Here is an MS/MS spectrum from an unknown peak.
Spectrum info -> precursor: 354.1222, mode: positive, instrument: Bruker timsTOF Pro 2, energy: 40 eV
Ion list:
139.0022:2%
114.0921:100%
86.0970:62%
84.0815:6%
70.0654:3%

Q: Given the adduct [M+Na]+, what is the neutral mass? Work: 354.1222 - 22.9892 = 331.1330 Da.
A 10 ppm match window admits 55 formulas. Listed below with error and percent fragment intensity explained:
C17H18FN3O3 -0.7 ppm, 100%
C18H22NO3P -2.3 ppm, 100%
C20H17N3O2 +2.7 ppm, 100%
No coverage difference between C17H18FN3O3 and C20H17N3O2 was observed; formula = C17H18FN3O3 (-0.7 ppm, RDBE 10).
Annotated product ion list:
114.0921 C6H12NO+, loss of C11H6FN2NaO2
86.0970 C5H12N+, loss of C12H6FN2NaO3
84.0815 C5H10N+, loss of C12H8FN2NaO3
70.0654 C4H8N+, loss of C13H10FN2NaO3; pyrrolinium (proline/pyrrolidine immonium)
Here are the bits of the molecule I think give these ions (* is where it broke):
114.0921 *CCN1CCCC1=O
What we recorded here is N-[5-(2-fluorophenyl)-4-methyl-1,2-oxazol-3-yl]-3-(2-oxopyrrolidin-1-yl)propanamide, with formula C17H18FN3O3 and SMILES Cc1c(NC(=O)CCN2CCCC2=O)noc1-c1ccccc1F.
